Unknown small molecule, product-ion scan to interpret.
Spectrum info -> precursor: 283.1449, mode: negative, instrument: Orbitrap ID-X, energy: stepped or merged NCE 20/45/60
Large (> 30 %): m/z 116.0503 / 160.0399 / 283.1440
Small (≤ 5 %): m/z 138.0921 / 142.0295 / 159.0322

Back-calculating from [M-H]-, 283.1449 + 1.0073 yields a neutral mass of 284.1522 Da.
5 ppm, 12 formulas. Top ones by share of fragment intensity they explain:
C7H18F2N8O2 +0.3 ppm, 96%
C17H20N2O2 -1.1 ppm, 100%
C12H21ClN6 +1.9 ppm, 65%
C10H20N8S -3.5 ppm, 65%
C10H17FN8O +4.4 ppm, 67%
Given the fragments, C17H20N2O2 is the most plausible formula (-1.1 ppm; RDBE 9).
Formulas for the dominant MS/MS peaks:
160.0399 C9H6NO2-, loss of C8H13N
116.0503 C8H6N-, loss of C9H13NO2
Structural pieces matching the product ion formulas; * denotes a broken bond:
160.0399 *OC(=O)c1c[nH]c2ccccc12
116.0503 *c1c[nH]c2ccccc12
It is tropisetron, C17H20N2O2; SMILES string CN1C2CCC1CC(OC(=O)c1c[nH]c3ccccc13)C2.
Can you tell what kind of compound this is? Organoheterocyclic compounds > Indoles and derivatives > Indolecarboxylic acids and derivatives
